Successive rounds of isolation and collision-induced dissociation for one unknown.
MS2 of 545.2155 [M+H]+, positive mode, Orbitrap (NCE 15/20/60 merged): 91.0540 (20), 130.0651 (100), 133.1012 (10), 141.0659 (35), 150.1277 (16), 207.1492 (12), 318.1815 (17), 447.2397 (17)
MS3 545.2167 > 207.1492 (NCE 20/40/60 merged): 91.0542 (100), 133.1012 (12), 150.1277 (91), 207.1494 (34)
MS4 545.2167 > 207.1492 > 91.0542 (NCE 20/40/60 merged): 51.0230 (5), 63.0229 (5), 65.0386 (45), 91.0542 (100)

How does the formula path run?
C26H34N4O7P+ -(C14H15N2O6P)-> C12H19N2O+ -(C5H12N2O)-> C7H7+
- What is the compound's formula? C26H33N4O7P
- What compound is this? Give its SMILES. O=C(CNC(=O)C(COP(=O)(O)O)NC(=O)CCc1c[nH]c2ccccc12)NCCCCc1ccccc1
- Compound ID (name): BRCA1-IN-2
